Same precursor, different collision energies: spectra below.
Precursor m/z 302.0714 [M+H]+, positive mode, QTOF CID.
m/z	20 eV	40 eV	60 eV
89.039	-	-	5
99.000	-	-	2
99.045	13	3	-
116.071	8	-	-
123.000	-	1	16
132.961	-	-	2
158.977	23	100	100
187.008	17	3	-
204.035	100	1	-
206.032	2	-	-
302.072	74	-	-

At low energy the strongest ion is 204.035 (C9H12Cl2N+), but at high energy 158.977 (C7H5Cl2+) outgrows it.
1. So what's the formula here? C14H17Cl2NO2
2. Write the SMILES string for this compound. CC(Cc1c(Cl)cccc1Cl)NC(=O)C1CCOC1
